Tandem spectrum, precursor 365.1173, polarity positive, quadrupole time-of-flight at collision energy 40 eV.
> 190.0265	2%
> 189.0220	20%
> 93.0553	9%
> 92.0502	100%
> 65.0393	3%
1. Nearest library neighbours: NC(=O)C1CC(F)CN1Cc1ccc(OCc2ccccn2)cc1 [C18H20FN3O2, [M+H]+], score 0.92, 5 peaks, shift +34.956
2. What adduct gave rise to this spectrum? [M+H]+
3. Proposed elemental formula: C20H17ClN4O
4. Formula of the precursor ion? C20H18ClN4O+
5. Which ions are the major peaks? 189.0220 C10H6ClN2+, 92.0502 C6H6N+
6. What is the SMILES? O=C(c1ccnc(-c2ccc(Cl)cc2)n1)N(Cc1cccnc1)C1CC1
